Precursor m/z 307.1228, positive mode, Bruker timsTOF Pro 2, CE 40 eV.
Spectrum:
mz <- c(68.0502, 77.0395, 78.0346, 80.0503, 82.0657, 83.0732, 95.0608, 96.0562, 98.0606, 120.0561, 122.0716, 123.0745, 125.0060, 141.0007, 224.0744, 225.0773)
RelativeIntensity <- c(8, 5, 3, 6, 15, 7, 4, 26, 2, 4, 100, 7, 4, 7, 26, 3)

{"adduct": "[M+H]+", "formula": "C14H18N4O2S", "smiles": "O=S(=O)(CCNC1CCc2ncnn2C1)c1ccccc1"}
